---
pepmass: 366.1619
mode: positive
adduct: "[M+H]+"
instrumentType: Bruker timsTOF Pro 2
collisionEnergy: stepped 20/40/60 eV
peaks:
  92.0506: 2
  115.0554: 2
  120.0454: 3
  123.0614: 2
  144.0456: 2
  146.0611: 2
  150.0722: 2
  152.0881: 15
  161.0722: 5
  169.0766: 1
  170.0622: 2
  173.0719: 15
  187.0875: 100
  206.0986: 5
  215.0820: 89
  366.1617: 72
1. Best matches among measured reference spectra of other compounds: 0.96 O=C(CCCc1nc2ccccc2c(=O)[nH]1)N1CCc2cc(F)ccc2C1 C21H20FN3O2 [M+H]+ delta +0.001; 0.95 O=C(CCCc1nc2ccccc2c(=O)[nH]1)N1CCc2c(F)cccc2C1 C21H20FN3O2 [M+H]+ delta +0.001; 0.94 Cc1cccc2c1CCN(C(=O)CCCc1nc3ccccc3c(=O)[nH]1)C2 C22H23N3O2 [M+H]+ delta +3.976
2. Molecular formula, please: C21H20FN3O2
3. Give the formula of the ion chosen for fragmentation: C21H21FN3O2+
4. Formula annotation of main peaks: 215.0820 C12H11N2O2+, 206.0986 C12H13FNO+, 152.0881 C9H11FN+
5. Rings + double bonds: 13
6. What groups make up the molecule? amide, benzene ring, pyrimidine, aryl fluoride
7. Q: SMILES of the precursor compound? O=C(CCCc1nc2ccccc2c(=O)[nH]1)N1CCc2ccc(F)cc2C1
